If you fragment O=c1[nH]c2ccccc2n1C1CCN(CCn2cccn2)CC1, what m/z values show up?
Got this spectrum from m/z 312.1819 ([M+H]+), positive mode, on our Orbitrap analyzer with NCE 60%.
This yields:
MODERATE [5-30%]: 56.049, 67.054, 110.096, 130.065, 145.076, 187.087, 201.102 | INTENSE [above 30% of base peak]: 173.071
